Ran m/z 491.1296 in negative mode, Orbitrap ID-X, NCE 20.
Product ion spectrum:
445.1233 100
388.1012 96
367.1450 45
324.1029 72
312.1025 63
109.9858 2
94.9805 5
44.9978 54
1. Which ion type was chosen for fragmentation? [M+HCOO]-
2. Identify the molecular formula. C22H23FN2O5S
3. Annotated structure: CNC(=O)c1c(-c2ccc(F)cc2)oc2cc(N(CCO)S(C)(=O)=O)c(C3CC3)cc12
4. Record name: Nesbuvir
